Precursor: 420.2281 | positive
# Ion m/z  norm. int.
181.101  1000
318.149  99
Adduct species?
[M+H]+
Mass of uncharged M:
419.2209
Which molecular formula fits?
C25H29N3O3
Any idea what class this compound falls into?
Benzenoids > Benzene and substituted derivatives > Biphenyls and derivatives
SMILES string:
COc1nc(OCc2cccc(-c3ccccc3)c2C)ccc1CNCCNC(C)=O
Instrument:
Orbitrap ID-X
Energy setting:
NCE 20%
